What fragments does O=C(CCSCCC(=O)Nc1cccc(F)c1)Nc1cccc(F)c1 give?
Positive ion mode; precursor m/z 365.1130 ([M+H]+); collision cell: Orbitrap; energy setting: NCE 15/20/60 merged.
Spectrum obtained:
Ion m/z,intensity,Annotation
55.0176,1.00,C3H3O+
143.0161,0.94,C6H7O2S+
254.0643,0.69,C12H13FNO2S+
115.0211,0.17,C5H7OS+
166.0663,0.07,C9H9FNO+
365.1124,0.07,C18H19F2N2O2S+
112.0554,0.06,C6H7FN+
87.0259,0.03,C4H7S+
200.0540,0.03,C9H11FNOS+
124.0553,0.02,C7H7FN+
